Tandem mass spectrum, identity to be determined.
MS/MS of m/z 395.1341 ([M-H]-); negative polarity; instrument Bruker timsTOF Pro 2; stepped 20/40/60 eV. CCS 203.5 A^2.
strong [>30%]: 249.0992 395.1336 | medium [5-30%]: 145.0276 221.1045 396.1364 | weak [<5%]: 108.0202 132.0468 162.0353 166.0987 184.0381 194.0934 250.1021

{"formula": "C18H19F3N4O3", "smiles": "O=C(CNC(=O)c1ccccc1C(F)(F)F)Nc1cnn(CC2CCCO2)c1"}
